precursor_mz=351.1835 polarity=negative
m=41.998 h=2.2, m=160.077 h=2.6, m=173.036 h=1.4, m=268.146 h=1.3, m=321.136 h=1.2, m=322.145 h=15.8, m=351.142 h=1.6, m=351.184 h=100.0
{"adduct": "[M-H]-", "formula": "C20H24N4O2", "fragments": "322.145 C18H18N4O2-", "diagnostic_ions": "41.998 = cyanate", "smiles": "Cn1nc2c(c1CNC(=O)c1cccc(C(=O)NC3CC3)c1)CCCC2", "instrument": "Orbitrap ID-X", "collision_energy": "NCE 20"}
